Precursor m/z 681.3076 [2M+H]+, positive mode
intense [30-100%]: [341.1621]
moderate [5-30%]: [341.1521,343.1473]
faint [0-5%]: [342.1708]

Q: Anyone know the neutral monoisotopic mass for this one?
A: 340.1511
Q: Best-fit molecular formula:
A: C16H19F3N4O
Q: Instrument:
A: Bruker timsTOF Pro 2
Q: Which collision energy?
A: 20 eV
Q: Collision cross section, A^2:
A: 247.2
